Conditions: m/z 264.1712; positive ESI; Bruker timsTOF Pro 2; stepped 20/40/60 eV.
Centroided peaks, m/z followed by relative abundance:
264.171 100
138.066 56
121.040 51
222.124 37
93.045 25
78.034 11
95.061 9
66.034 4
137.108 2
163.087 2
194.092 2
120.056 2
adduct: [M+H]+
formula: C14H21N3O2
fragments: 222.124 C11H16N3O2+, 138.066 C6H8N3O+, 121.040 C6H5N2O+
smiles: CC(C)Nc1ccc(C(=O)NC2(C)CCOC2)cn1
